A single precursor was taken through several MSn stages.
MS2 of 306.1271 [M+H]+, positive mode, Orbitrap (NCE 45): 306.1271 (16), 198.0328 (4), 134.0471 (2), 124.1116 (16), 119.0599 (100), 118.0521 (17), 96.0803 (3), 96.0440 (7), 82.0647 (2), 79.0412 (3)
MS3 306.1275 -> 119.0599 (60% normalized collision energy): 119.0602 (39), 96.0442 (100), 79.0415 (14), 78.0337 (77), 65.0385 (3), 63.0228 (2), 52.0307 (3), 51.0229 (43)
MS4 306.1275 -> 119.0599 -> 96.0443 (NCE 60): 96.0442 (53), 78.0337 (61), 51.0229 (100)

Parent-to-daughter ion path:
C15H20N3O2S+ -(C8H13NO2S)-> C7H7N2+
{"formula": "C15H19N3O2S", "smiles": "O=S(=O)(c1cnc2ccccn12)N1CCCC(C2CC2)C1"}
